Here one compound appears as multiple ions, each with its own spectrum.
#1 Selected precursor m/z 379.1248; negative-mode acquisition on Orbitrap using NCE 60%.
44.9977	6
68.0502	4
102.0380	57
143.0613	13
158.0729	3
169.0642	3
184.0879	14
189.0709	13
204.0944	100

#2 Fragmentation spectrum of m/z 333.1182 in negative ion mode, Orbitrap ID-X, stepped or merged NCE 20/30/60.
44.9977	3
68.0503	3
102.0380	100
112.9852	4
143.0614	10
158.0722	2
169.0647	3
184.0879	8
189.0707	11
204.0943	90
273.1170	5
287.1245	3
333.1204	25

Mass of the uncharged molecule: 334.1266 from 379.1248 as [M+HCOO]-; 334.1255 from 333.1182 as [M-H]-.
- Top-ranked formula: C16H19FN4OS
- Annotate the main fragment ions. from the [M-H]- precursor, 273.1170 C14H17N4S-, 204.0943 C11H11FN3-, 184.0879 C11H10N3-, 102.0380 C4H8NS-, 68.0503 C4H6N-
- Predicted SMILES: c1cc(NC(=O)N2CCSCC2)cc(F)c1-n1nc(C)cc1C
